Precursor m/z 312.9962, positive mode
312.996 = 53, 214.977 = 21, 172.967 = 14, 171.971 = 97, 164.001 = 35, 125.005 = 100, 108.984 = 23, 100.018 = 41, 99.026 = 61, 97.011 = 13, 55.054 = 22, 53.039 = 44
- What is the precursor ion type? [M+H]+
- MONOISOTOPIC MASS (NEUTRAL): 311.9891
- Which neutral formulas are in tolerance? C12H10ClN2O2PS (0.0 ppm), C13H10Cl2N2OS (-0.5 ppm), C9ClF3N8 (+0.9 ppm), C10H13ClO5S2 (-1.2 ppm); 44 CHNOPSFCl formulas within 5 ppm
- Candidate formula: C13H10Cl2N2OS
- Translate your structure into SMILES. Cc1ccsc1C(=O)NN=Cc1c(Cl)cccc1Cl
- MS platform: Orbitrap ID-X, MSn scans merged into one pseudo-MS2
- CE: stepped or merged NCE 20/30/40/60
